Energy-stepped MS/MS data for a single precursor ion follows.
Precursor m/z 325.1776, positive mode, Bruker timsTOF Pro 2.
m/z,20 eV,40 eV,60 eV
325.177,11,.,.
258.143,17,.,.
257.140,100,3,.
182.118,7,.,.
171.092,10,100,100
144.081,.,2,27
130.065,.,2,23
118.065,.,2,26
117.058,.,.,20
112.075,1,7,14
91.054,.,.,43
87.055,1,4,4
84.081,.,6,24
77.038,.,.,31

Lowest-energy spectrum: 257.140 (C14H17N4O+) on top. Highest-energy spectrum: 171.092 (C11H11N2+) on top.
Precursor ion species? [M+H]+. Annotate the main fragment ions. 257.140 C14H17N4O+; 171.092 C11H11N2+; 77.038 C6H5+. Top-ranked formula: C17H20N6O. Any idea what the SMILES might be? O=C(NCCc1ccn(-c2ccccc2)n1)NCCn1ccnc1. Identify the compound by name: 1-[2-(1H-imidazol-1-yl)ethyl]-3-[2-(1-phenyl-1H-pyrazol-3-yl)ethyl]urea.
